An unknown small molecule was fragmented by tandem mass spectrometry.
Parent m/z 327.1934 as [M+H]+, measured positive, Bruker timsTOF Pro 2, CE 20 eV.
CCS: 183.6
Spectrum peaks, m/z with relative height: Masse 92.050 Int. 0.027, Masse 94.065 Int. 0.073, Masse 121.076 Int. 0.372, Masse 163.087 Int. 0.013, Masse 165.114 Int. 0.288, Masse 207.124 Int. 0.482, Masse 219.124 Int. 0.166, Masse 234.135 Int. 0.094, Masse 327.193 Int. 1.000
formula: C17H22N6O
smiles: n1cccnc1N1CCN(C(=O)CCNCc2cccnc2)CC1
